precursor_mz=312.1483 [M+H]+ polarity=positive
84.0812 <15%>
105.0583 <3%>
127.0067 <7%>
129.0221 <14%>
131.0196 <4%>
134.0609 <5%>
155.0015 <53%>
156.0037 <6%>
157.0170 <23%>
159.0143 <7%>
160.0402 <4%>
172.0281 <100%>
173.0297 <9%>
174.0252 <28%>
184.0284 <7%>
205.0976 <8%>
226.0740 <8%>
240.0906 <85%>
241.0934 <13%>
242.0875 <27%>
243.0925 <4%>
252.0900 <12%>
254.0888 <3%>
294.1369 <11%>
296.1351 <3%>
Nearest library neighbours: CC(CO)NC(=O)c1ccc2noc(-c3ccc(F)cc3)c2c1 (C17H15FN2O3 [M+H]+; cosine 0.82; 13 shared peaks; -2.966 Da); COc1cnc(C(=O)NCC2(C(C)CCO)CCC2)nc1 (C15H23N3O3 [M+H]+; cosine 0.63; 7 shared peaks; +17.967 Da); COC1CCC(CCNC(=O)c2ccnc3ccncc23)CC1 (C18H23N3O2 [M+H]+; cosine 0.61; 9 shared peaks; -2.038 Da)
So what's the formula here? C15H22ClN3O2
Write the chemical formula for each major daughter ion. 240.0906 C11H15ClN3O+; 172.0281 C6H7ClN3O+; 155.0015 C6H4ClN2O+
Proposed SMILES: CCC(CO)Nc1ncc(C(=O)NC2CCCC2)cc1Cl
State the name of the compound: 5-chloro-N-cyclopentyl-6-[(1-hydroxybutan-2-yl)amino]pyridine-3-carboxamide
Instrument: Bruker timsTOF Pro 2
Which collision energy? 40 eV
Collision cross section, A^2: 181.8
